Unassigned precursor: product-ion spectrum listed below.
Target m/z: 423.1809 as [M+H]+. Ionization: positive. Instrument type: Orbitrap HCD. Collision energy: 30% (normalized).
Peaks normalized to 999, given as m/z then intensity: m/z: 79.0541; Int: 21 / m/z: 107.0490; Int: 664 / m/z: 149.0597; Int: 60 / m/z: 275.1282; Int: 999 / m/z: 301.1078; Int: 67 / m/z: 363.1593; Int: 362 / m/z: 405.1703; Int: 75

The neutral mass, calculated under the [M+H]+ assumption, is 423.1809 - 1.0073 = 422.1736 Da.
85 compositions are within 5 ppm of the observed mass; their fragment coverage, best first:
C18H26N6O4S 0.0 ppm, 100%
C22H27FO7 -1.1 ppm, 100%
C25H26O6 +1.6 ppm, 100%
Rather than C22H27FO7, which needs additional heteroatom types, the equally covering C25H26O6 is selected (+1.6 ppm, RDBE 13).
Here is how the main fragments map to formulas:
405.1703 C25H25O5+, loss of water (H2O)
363.1593 C23H23O4+, loss of acetic acid (C2H4O2)
301.1078 C17H17O5+, loss of C8H10O
275.1282 C16H19O4+, loss of C9H8O2
149.0597 C9H9O2+, loss of C16H18O4
Assign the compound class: 1-benzopyrans
What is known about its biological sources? Calophyllum polyanthum, Calophyllum membranaceum, Calophyllum chapelieri, Calophyllum calaba, among others
The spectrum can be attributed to 3-[(7S,8S)-5-hydroxy-2,2,7,8-tetramethyl-6-oxo-7,8-dihydropyrano[3,2-g]chromen-10-yl]-3-phenylpropanoic acid, C25H26O6, CC1Oc2c(c(O)c3c(c2C(CC(=O)O)c2ccccc2)OC(C)(C)C=C3)C(=O)C1C.
